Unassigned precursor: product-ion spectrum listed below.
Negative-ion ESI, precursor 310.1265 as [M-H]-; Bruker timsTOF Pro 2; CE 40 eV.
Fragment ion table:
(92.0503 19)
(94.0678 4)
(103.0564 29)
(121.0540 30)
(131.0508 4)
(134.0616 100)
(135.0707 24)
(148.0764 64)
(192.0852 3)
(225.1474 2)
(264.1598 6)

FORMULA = C16H19F2NO3
RDBE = 7
SMILES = CC1(C)C(CNC(=O)CCc2ccc(C(=O)O)cc2)C1(F)F
